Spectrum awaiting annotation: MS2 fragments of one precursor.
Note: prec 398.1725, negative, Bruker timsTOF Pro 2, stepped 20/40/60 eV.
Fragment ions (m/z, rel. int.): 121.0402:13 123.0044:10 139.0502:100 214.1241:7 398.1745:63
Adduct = [M-H]-
Neutral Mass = 399.1794
Precursor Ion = C21H24N3O5-
Fragments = 214.1241 C14H16NO-, 139.0502 C6H7N2O2-, 121.0402 C6H5N2O-
Formula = C21H25N3O5
Rdbe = 11
Groups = carboxylic acid, amide, benzene ring
Smiles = O=C(O)c1cccc(C(=O)NC2(c3noc(C4CCCO4)n3)CCCCCC2)c1
